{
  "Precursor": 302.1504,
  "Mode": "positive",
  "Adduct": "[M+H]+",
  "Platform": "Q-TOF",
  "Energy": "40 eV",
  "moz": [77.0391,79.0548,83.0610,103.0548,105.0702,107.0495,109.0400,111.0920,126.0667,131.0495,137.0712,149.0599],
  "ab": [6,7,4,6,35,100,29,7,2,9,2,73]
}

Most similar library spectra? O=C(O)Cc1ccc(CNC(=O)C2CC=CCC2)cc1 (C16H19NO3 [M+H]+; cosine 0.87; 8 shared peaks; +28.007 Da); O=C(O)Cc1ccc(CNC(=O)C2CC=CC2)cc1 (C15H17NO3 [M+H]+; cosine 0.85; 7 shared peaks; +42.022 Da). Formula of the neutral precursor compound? C16H19N3O3. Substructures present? carboxylic acid, amide, benzene ring, pyrazole. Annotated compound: 2-(4-{[(1-ethyl-3-methyl-1H-pyrazol-5-yl)formamido]methyl}phenyl)acetic acid. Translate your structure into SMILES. CCn1nc(C)cc1C(=O)NCc1ccc(CC(=O)O)cc1.
